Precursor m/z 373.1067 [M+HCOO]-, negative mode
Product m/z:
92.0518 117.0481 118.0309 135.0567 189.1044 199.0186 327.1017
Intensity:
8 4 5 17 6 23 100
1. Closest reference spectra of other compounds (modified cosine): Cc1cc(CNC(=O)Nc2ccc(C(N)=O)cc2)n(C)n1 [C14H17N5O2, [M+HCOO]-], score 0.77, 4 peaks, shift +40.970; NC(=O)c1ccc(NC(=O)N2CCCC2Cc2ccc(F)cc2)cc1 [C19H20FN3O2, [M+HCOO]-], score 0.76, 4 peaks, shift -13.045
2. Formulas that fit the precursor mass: C8H18F5N4O2P (-0.8 ppm), C15H21FN2OS2 (+1.7 ppm), C14H20N2O5S (-2.4 ppm), C8H18F2N8S2 (+6.4 ppm); 65 CHNOPSFCl formulas within 10 ppm
3. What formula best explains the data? C14H20N2O5S
4. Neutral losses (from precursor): CH2O2 (formic acid from the adduct) to 327.1017
5. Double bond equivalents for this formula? 6
6. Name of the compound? methyl 3-methyl-3-[(4-sulfamoylphenyl)formamido]pentanoate
7. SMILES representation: CCC(C)(CC(=O)OC)NC(=O)c1ccc(S(N)(=O)=O)cc1
8. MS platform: Bruker timsTOF Pro 2
9. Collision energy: 20/40/60 eV combined
10. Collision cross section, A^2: 188.3
